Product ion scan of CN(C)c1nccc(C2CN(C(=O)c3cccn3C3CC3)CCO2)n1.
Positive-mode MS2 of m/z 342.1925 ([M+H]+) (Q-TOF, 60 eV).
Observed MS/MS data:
large [30-100%]: [106.065 [C7H8N+], 79.054, 77.039 [C6H5+]]
medium [5-30%]: [134.061 [C8H8NO+], 78.035 [C5H4N+], 166.098 [C8H12N3O+], 124.087 [C6H10N3+], 94.029 [C5H4NO+]]
Collision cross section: 185.1
